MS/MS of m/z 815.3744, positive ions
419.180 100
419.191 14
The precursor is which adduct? [2M+Na]+. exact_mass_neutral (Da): 396.1910. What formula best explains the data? C20H24N6O3. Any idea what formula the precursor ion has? C40H48N12NaO6+. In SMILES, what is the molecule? CC(NC(=O)CCN1C(=O)NC2(CCCC2)C1=O)c1ccc(-n2cncn2)cc1. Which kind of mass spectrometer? Bruker timsTOF Pro 2. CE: 40 eV. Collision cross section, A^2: 271.0.
